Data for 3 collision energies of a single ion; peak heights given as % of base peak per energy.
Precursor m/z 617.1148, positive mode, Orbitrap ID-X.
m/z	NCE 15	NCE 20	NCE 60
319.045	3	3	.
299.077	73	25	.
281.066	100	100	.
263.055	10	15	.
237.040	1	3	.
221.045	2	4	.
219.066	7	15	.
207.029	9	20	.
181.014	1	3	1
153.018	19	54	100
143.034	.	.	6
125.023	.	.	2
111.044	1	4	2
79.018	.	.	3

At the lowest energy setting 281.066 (C13H13O7+) is the base peak; at the highest, 153.018 (C7H5O4+) is.
Q: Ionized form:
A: [M+H]+
Q: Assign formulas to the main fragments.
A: 299.077 C13H15O8+, 281.066 C13H13O7+, 263.055 C13H11O6+, 219.066 C12H11O4+, 207.029 C10H7O5+, 153.018 C7H5O4+
Q: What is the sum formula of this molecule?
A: C28H24O16
Q: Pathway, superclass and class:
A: Shikimates and Phenylpropanoids > Flavonoids
Q: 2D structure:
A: c1(O)cc(O)cc2oc(-c3cc(O)c(O)c(O)c3)c(OC3OC(C)C(O)C(O)C3OC(=O)c3cc(O)c(O)c(O)c3)c(=O)c12
Q: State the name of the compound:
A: Gallomyricitrin
